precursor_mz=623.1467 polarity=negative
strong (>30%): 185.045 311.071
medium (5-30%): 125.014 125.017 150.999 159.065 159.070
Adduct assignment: [2M-H]-. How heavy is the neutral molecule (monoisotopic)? 312.0778. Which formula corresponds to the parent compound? C16H13ClN4O. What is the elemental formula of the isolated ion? C32H25Cl2N8O2-. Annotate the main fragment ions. 311.071 C16H12ClN4O-; 185.045 C9H5N4O-; 125.017 C7H6Cl-; 125.014 C8HN2-. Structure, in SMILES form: O=C(Cc1cccc(Cl)c1)Nc1cccc(-c2nnc[nH]2)c1. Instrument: Bruker timsTOF Pro 2. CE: 60 eV. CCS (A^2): 244.9.
